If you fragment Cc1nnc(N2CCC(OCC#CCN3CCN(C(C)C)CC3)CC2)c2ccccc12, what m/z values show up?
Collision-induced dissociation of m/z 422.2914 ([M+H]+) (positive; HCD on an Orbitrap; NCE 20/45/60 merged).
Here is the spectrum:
large (>30%):
172.087 422.291
medium (5-30%):
141.138 198.102 226.134 296.176 380.244
small (<5%):
70.065 126.115 244.145
